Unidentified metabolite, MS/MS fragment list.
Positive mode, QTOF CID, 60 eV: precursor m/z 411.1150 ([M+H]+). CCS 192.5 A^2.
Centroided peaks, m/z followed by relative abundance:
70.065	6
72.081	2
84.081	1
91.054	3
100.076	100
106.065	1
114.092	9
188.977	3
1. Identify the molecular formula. C19H23ClN2O4S
2. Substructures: methoxy; tertiary amine; aniline nitrogen; sulfonamide; benzene ring; morpholine; aryl chloride
3. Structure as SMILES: COc1ccc(S(=O)(=O)N(CCN2CCOCC2)c2ccccc2)cc1Cl
